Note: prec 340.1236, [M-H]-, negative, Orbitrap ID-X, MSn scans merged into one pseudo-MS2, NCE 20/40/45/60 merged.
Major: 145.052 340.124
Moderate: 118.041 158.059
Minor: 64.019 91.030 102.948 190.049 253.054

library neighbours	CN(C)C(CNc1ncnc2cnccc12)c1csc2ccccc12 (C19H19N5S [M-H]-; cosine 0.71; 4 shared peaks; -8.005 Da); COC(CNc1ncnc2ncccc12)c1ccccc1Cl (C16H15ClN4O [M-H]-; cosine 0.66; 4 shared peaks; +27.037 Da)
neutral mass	341.1310
formula	C17H19N5OS
fragments	158.059 C8H6N4-; 145.052 C7H5N4-
smiles	c1cnc2ncnc(NCC(c3ccsc3)N3CCOCC3)c2c1
